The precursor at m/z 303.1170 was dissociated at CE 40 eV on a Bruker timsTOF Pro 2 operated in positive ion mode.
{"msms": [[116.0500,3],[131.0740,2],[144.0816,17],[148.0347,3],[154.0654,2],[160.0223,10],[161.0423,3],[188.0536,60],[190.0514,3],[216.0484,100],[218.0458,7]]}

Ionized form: [M+H]+
What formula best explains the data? C16H18N2O2S
What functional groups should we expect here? amide; benzene ring; morpholine; thiazole
Canonical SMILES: CCc1ccc(-c2nc(C(=O)N3CCOCC3)cs2)cc1
Proper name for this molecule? 4-[2-(4-ethylphenyl)-1,3-thiazole-4-carbonyl]morpholine
